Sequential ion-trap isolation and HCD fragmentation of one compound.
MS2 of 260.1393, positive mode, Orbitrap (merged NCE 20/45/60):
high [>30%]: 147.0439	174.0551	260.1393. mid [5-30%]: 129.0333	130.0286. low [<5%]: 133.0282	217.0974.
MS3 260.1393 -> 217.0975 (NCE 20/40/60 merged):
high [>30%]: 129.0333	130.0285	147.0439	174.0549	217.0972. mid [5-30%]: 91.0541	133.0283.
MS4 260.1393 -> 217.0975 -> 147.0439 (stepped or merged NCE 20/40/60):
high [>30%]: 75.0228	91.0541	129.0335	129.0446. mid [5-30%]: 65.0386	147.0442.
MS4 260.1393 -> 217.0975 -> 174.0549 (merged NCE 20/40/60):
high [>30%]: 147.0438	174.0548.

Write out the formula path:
C14H18N3O2+ -(C2H5N)-> C12H13N2O2+ -(C2H5N)-> C10H8NO2+
Precursor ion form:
[M+H]+
Best-fit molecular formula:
C14H17N3O2
Give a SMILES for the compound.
O=C1c2ccccc2C(=O)N1CCN1CCNCC1
